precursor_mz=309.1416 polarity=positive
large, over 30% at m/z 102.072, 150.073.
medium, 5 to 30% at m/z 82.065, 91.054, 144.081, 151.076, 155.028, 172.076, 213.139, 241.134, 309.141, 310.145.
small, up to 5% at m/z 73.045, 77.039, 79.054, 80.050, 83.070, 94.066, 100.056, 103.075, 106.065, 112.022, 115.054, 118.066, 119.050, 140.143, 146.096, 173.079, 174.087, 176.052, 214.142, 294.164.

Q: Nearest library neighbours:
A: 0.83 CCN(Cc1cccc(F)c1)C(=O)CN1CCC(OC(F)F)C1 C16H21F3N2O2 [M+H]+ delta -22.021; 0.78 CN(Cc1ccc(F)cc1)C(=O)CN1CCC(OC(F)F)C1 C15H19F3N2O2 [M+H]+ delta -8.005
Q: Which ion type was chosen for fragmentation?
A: [M+H]+
Q: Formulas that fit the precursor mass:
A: C16H18F2N2O2 (+2.2 ppm), C11H19ClF2N6 (+5.0 ppm), C18H25ClS (-7.2 ppm); 32 CHNOPSFCl formulas within 10 ppm
Q: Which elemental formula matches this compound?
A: C16H18F2N2O2
Q: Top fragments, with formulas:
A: 172.076 C11H10NO+, 150.073 C6H10F2NO+, 102.072 C5H9FN+
Q: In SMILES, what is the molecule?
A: c1c(-c2ccc(C)cc2)noc1CN1CCC(OC(F)F)C1
Q: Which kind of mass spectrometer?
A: Bruker timsTOF Pro 2
Q: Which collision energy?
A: stepped 20/40/60 eV
Q: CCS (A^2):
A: 177.9
